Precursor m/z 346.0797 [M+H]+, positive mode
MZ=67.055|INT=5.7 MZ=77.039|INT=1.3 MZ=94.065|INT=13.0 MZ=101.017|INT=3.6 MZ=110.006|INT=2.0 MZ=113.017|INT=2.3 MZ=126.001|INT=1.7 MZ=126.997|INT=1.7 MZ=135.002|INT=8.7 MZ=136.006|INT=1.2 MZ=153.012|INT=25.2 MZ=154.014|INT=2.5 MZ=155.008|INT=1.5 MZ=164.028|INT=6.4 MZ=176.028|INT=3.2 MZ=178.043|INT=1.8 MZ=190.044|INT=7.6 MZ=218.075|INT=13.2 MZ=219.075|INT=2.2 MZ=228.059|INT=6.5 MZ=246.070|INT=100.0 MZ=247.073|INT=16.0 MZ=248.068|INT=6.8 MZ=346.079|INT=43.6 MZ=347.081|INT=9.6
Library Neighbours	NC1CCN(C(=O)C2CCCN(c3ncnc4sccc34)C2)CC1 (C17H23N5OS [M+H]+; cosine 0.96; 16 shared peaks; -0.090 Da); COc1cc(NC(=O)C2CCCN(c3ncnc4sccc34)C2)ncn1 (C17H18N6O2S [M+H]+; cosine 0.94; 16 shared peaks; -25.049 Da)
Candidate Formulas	C15H15N5OS2 (+1.8 ppm), C14H11F4N3O3 (-3.6 ppm), C9H18Cl2FN7S (+5.4 ppm), C12H21Cl2NO6 (-6.3 ppm), C10H21FN3O3PS2 (-6.3 ppm); 92 CHNOPSFCl formulas within 10 ppm
Formula	C15H15N5OS2
Smiles	O=C(Nc1nccs1)C1CCCN(c2ncnc3sccc23)C1
Instrument	Bruker timsTOF Pro 2
Collision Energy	stepped 20/40/60 eV
Ccs	175.4
